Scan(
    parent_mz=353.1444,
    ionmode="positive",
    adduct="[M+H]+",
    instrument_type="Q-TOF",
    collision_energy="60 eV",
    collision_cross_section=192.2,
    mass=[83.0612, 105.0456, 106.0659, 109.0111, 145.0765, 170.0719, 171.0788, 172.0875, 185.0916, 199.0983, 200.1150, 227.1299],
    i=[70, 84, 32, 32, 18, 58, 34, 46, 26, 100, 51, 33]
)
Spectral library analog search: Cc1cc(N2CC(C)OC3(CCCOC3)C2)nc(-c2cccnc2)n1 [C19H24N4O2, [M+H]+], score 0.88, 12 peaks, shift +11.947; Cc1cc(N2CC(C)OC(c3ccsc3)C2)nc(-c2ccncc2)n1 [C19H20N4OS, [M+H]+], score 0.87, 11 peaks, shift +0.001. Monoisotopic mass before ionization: 352.1358. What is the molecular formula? C19H20N4OS. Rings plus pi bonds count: 12. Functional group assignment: pyridine, morpholine, thiophene, pyrimidine. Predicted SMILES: Cc1cc(N2CC(C)OC(c3ccsc3)C2)nc(-c2cccnc2)n1. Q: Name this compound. 2-methyl-4-[6-methyl-2-(pyridin-3-yl)pyrimidin-4-yl]-6-(thiophen-3-yl)morpholine.
